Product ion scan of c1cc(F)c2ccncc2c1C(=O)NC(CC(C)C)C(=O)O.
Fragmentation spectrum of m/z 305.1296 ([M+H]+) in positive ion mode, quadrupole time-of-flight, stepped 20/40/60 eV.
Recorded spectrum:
101.039 22
126.034 20
146.041 160
147.048 605
161.064 41
173.053 40
174.040 211
176.051 144
185.053 20
191.062 78
192.046 57
202.054 236
215.062 22
217.078 25
259.125 323
261.138 32
305.130 999
